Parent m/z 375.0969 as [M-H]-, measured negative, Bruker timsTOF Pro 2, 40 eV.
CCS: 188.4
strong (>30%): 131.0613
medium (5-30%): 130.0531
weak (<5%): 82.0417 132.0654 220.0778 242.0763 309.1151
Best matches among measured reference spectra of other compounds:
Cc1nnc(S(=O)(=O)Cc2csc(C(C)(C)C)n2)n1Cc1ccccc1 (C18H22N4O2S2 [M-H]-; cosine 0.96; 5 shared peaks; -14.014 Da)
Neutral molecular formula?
C17H20N4O2S2
Elemental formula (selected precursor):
C17H19N4O2S2-
Major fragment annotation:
82.0417 C3H4N3-
SMILES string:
CCCc1nc(CS(=O)(=O)c2nnc(C)n2Cc2ccccc2)cs1
Give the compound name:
4-benzyl-3-methyl-5-[(2-propyl-1,3-thiazol-4-yl)methanesulfonyl]-4H-1,2,4-triazole
